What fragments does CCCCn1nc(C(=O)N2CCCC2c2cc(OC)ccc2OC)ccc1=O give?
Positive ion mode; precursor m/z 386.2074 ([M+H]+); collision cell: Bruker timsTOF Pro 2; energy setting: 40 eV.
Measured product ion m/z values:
95.0130 11
121.0653 18
123.0193 8
137.0603 9
149.0606 9
151.0760 5
159.0810 6
160.0889 17
161.0604 6
176.0839 16
179.0823 100
191.1075 52
